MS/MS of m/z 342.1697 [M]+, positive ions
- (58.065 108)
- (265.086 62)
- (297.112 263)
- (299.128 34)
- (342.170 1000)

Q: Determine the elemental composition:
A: C20H24NO4+
Q: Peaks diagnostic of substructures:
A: 58.065 = dimethyliminium
Q: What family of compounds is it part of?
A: Aporphines
Q: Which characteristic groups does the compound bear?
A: phenol, methoxy, quaternary ammonium, benzene ring
Q: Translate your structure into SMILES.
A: COc1ccc2c(c1O)-c1c(O)c(OC)cc3c1C(C2)[N+](C)(C)CC3
Q: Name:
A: Magnoflorine
Q: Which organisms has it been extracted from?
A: Thalictrum minus, Phellodendron amurense and others
Q: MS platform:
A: Orbitrap ID-X
Q: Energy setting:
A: 20% (normalized)
